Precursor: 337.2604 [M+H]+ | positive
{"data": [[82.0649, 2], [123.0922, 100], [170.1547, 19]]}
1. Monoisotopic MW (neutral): 336.2525
2. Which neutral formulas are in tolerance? C18H32N4O2 (+1.8 ppm), C17H37ClN2O2 (-3.7 ppm), C17H36O6 (+5.8 ppm); 13 CHNOPSFCl formulas within 10 ppm
3. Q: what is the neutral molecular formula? C18H32N4O2
4. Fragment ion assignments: 170.1547 C10H20NO+, 123.0922 C7H11N2+
5. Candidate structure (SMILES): Cc1nn(C)cc1C(C)NC(=O)C(C(C)C)N1CC(C)OC(C)C1
6. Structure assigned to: N-[1-(1,3-dimethyl-1H-pyrazol-4-yl)ethyl]-2-(2,6-dimethylmorpholin-4-yl)-3-methylbutanamide
7. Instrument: Bruker timsTOF Pro 2
8. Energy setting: 40 eV
9. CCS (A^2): 186.9
